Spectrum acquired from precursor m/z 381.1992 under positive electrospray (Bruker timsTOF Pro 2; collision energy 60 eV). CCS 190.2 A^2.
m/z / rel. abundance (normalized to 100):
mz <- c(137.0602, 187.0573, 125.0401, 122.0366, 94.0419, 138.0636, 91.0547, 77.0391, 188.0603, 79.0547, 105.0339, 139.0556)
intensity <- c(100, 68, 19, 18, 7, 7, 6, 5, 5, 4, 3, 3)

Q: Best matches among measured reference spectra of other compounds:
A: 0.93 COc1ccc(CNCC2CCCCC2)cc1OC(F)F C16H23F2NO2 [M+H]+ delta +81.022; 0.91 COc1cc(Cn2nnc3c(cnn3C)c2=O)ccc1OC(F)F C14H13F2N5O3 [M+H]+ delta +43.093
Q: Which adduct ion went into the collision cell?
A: [M+H]+
Q: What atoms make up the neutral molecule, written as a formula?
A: C20H26F2N2O3
Q: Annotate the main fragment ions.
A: 187.0573 C9H9F2O2+, 137.0602 C8H9O2+, 125.0401 C7H6FO+, 122.0366 C7H6O2+, 94.0419 C6H6O+, 91.0547 C7H7+, 79.0547 C6H7+, 77.0391 C6H5+
Q: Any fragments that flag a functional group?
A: 91.0547 = benzyl/tropylium, 77.0391 = phenyl
Q: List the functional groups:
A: methoxy, urea, benzene ring
Q: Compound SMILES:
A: COc1ccc(CNC(=O)N2CC3(CC=CC3)C2C(C)C)cc1OC(F)F
